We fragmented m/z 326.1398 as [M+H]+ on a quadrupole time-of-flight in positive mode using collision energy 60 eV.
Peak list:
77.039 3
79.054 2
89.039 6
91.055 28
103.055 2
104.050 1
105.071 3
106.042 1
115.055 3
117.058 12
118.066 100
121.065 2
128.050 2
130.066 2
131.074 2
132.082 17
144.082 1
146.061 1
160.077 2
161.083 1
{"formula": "C19H19NO4", "smiles": "COC(=O)Cc1ccc(OCC(=O)N2CCc3ccccc32)cc1"}
